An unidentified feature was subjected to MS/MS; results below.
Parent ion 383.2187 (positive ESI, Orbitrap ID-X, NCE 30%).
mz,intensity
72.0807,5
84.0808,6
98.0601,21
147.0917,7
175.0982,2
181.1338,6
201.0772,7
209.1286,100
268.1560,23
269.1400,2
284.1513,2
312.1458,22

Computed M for [M+H]+: 383.2187 - 1.0073 = 382.2114
5 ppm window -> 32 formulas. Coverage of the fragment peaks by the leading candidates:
C20H26N6O2 -0.8 ppm, 100%
C11H28FN10O2P -1.1 ppm, 97%
C15H27ClN10 +1.5 ppm, 76%
C12H28ClFN10O -1.5 ppm, 81%
Preferred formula C20H26N6O2 -- -0.8 ppm, RDBE 11, strongest fragment support.
Product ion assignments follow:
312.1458 C16H18N5O2+, loss of pyrrolidine (C4H9N)
268.1560 C15H18N5+, loss of C5H9NO2
209.1286 C11H17N2O2+, loss of C9H10N4
201.0772 C10H9N4O+, loss of C10H18N2O
181.1338 C10H17N2O+, loss of C10H10N4O
147.0917 C9H11N2+, loss of C11H16N4O2
98.0601 C5H8NO+, loss of C15H19N5O
84.0808 C5H10N+, loss of C15H17N5O2; tetrahydropyridinium (piperidine type)
72.0807 C4H10N+, loss of C16H17N5O2
Which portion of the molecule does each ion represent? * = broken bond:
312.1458 *C(=O)N1CCCC(C(=O)Nc2cnn(Cc3ccncc3)c2)C1
209.1286 *C(=O)C1CCCN(C(=O)N2CCCC2)C1
201.0772 *C(=O)Nc1cnn(Cc2ccncc2)c1
181.1338 *C1CCCN(C(=O)N2CCCC2)C1
Record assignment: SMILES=O=C(Nc1cnn(Cc2ccncc2)c1)C1CCCN(C(=O)N2CCCC2)C1; formula=C20H26N6O2
